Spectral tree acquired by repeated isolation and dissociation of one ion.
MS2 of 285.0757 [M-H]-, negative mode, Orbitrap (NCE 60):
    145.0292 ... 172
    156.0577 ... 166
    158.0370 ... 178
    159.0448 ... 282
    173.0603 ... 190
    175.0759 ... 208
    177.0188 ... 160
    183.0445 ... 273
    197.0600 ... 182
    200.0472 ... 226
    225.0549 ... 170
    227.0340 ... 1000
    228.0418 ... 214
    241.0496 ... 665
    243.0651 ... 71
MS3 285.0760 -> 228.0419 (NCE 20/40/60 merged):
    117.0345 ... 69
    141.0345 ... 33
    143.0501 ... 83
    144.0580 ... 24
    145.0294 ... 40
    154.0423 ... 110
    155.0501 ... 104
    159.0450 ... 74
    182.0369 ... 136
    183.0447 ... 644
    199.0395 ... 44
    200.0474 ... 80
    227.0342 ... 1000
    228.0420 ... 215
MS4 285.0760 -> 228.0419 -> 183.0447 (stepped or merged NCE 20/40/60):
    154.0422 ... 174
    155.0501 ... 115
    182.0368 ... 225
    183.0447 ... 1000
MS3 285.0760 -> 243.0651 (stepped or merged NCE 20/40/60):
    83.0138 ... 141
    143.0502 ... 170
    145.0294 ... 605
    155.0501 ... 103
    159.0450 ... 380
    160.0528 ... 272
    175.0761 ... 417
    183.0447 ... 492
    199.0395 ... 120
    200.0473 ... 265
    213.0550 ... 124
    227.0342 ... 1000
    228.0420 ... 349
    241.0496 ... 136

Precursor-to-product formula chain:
C16H13O5- -(C3H5O)-> C13H8O4- -(CHO2)-> C12H7O2-
C16H13O5- -(C2H2O)-> C14H11O4-
Question: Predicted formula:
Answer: C16H14O5
Question: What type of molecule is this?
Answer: Neoflavans
Question: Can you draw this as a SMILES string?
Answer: c1(O)cc(O)c2c(c1)OC(=O)CC2c1ccc(OC)cc1
Question: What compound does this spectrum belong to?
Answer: (4R)-5,7-dihydroxy-4-(4-methoxyphenyl)-3,4-dihydro-2H-1-benzopyran-2-one
Question: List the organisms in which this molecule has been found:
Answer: Persicaria perfoliata
